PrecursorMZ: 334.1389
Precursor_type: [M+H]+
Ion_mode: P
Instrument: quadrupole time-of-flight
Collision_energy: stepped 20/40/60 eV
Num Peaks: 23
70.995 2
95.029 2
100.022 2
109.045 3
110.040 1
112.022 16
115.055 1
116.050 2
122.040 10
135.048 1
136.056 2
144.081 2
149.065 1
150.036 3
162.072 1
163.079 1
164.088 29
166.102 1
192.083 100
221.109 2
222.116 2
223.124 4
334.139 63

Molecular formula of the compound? C17H20FN3OS. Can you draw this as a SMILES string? Cc1ncc(CN(C)C(=O)c2ccc(N3CCCC3)c(F)c2)s1.
